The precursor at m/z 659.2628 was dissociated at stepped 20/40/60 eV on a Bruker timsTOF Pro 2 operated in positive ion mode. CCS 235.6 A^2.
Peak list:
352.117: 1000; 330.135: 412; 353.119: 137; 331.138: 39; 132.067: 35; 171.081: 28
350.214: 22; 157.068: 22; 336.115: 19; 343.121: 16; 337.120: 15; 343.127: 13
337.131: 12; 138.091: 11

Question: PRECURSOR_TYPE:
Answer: [2M+H]+
Question: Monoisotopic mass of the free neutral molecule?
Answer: 329.1263
Question: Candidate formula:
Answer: C18H19NO5
Question: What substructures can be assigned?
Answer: carboxylic acid; amide; benzene ring; morpholine; furan
Question: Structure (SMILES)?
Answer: O=C(O)C1CN(C(=O)CCc2ccc(-c3ccccc3)o2)CCO1
Question: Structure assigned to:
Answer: 4-[3-(5-phenylfuran-2-yl)propanoyl]morpholine-2-carboxylic acid
